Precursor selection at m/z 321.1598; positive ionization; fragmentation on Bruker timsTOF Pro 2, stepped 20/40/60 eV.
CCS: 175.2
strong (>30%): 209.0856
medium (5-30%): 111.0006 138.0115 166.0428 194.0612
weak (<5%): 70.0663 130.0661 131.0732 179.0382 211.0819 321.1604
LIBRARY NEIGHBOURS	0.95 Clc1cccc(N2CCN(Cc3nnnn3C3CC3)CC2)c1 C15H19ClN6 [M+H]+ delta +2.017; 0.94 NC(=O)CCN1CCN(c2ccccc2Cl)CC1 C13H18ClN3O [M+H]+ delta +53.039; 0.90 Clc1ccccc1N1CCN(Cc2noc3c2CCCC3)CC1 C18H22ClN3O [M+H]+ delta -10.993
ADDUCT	[M+H]+
NEUTRAL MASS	320.1516
FORMULA	C15H21ClN6
FRAGMENTS	209.0856 C11H14ClN2+; 166.0428 C9H9ClN+; 138.0115 C7H5ClN+
GROUPS	tertiary amine; aniline nitrogen; benzene ring; piperazine; aryl chloride
SMILES	c1c(Cl)cccc1N1CCN(Cc2nnnn2CCC)CC1
NAME	1-(3-chlorophenyl)-4-[(1-propyl-1H-1,2,3,4-tetrazol-5-yl)methyl]piperazine
